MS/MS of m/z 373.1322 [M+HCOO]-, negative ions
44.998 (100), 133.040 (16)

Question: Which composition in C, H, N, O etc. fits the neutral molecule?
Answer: C17H17FN4O2
Question: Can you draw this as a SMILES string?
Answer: O=C(NCCn1cc(-c2ccco2)cn1)NCc1ccc(F)cc1
Question: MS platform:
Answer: Orbitrap ID-X
Question: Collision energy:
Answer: NCE 60
